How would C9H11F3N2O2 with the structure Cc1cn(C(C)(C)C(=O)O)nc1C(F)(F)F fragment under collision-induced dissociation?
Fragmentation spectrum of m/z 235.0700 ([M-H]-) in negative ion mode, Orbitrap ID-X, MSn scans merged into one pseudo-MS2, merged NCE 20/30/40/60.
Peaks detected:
(62.003;45) <C4N->; (68.995;100) <CF3->; (76.000;4); (80.050;41); (81.014;14); (81.046;5) <C4H5N2->; (82.010;3); (89.014;8); (105.046;4) <C6H5N2->; (109.021;39) <C5H2FN2->; (121.077;35) <C7H9N2->; (129.027;45) <C5H3F2N2->; (131.061;6) <C8H7N2->; (149.033;91) <C5H4F3N2->; (151.067;5) <C8H8FN2->; (155.042;38) <C7H5F2N2->; (171.074;8) <C8H9F2N2->; (175.048;18) <C7H6F3N2->; (191.080;51) <C8H10F3N2->; (235.069;54) <C9H10F3N2O2->
